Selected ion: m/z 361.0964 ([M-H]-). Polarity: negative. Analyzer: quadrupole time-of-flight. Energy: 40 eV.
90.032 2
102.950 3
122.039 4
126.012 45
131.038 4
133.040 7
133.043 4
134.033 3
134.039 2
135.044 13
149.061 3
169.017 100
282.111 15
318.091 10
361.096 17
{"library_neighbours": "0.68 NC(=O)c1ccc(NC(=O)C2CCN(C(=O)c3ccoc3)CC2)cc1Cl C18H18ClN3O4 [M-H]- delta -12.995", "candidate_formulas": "C17H19FN4S2 (+0.4 ppm), C18H19ClN2O4 (+0.9 ppm), C12H20ClN6O3P (+3.8 ppm), C21H21Cl2F (+9.0 ppm); 116 CHNOPSFCl formulas within 10 ppm", "formula": "C18H19ClN2O4", "fragments": "282.111 C17H16NO3-, 169.017 C7H6ClN2O-, 126.012 C6H5ClN-", "rdbe": "10", "groups": "amide; methoxy; benzene ring; aryl chloride", "smiles": "COc1cc(CCC(=O)Nc2ccc(Cl)c(C(N)=O)c2)cc(OC)c1", "name": "2-chloro-5-[3-(3,5-dimethoxyphenyl)propanamido]benzamide"}
